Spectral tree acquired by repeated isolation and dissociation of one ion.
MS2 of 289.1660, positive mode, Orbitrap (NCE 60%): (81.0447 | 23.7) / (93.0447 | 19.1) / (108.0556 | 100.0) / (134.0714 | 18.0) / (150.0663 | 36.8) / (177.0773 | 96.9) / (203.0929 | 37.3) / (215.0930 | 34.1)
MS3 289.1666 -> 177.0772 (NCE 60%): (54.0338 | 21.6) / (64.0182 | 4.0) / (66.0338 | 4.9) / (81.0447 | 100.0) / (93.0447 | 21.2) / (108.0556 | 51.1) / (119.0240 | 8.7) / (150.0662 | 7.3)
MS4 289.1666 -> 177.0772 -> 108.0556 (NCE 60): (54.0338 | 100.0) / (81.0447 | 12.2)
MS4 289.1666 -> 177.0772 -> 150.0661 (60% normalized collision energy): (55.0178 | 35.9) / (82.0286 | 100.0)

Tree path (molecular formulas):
C15H21N4O2+ -(C7H12O)-> C8H9N4O+ -(CHN)-> C7H8N3O+
adduct: [M+H]+
formula: C15H20N4O2
smiles: Cc1nnc2ccc(C(=O)NC3CCOC(C)(C)C3)cn12
